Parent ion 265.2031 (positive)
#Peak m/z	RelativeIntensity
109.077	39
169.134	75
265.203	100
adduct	[M+H]+
formula	C14H24N4O
fragments	169.134 C9H17N2O+, 109.077 C6H9N2+
smiles	CCn1ccnc1CN1CCCC(CNC(C)=O)C1
instrument	Bruker timsTOF Pro 2
collision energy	20 eV
